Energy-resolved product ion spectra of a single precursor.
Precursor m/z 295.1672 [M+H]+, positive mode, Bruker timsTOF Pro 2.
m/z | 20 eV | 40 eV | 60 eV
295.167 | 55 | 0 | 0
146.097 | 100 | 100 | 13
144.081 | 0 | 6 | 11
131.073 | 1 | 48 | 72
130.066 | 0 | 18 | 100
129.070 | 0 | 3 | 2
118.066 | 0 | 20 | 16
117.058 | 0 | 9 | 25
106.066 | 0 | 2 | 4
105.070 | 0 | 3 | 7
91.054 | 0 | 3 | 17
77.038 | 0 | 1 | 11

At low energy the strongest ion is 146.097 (C10H12N+), but at high energy 130.066 (C9H8N+) outgrows it.
Q: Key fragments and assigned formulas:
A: 146.097 C10H12N+; 144.081 C10H10N+; 131.073 C9H9N+; 130.066 C9H8N+; 118.066 C8H8N+; 117.058 C8H7N+; 91.054 C7H7+; 77.038 C6H5+
Q: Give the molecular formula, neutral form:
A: C16H18N6
Q: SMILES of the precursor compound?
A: N1(C)CC(Nc2cc(C)nc3ncnn23)Cc2ccccc21
Q: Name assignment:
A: 1-methyl-N-{5-methyl-[1,2,4]triazolo[1,5-a]pyrimidin-7-yl}-1,2,3,4-tetrahydroquinolin-3-amine
